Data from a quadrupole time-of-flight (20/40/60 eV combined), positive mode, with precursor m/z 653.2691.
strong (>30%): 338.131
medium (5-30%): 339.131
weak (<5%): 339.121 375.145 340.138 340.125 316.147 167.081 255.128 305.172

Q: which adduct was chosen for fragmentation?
[2M+Na]+
Elemental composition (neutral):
C17H21N3OS
